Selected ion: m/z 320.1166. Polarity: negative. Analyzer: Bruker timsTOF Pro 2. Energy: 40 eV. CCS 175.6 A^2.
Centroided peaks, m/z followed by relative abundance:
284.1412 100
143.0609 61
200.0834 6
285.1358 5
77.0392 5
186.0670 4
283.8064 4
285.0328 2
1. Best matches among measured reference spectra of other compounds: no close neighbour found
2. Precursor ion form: [M+Cl]-
3. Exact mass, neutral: 285.1477
4. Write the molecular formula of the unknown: C16H19N3O2
5. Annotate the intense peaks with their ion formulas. 284.1412 C16H18N3O2-, 200.0834 C11H10N3O-, 186.0670 C10H8N3O-, 143.0609 C9H7N2-, 77.0392 C6H5-
6. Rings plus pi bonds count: 9
7. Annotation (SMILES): O=C(NCC1(O)CCCC1)c1c[nH]c(-c2ccccc2)n1
